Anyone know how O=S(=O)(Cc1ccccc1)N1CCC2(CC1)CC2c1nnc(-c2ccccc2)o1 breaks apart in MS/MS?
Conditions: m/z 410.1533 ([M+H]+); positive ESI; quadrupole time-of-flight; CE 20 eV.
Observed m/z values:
- Tall [>30%]: 410.1545 [C22H24N3O3S+] 346.1927 91.0550 [C7H7+]
- Medium [5-30%]: 302.0971 [C15H16N3O2S+] 284.0861 [C15H14N3OS+] 227.1185 [C14H15N2O+]
- Short [<5%]: 317.1659 254.1300 [C15H16N3O+] 120.0814
Ion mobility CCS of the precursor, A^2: 194.9
